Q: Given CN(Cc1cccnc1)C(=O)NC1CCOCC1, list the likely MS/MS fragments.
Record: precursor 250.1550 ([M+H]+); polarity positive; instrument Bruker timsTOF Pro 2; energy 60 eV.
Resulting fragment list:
65.0393, 128 <C5H5+>; 67.0428, 40 <C4H5N+>; 67.0551, 40 <C5H7+>; 68.0504, 20 <C4H6N+>; 77.0394, 41 <C6H5+>; 78.0346, 99 <C5H4N+>; 79.0424, 37 <C5H5N+>; 80.0501, 999 <C5H6N+>; 82.0656, 51 <C5H8N+>; 92.0501, 963 <C6H6N+>; 93.0576, 815 <C6H7N+>; 94.0658, 792 <C6H8N+>; 107.0608, 271 <C6H7N2+>; 108.0685, 142 <C6H8N2+>; 121.0767, 77 <C7H9N2+>
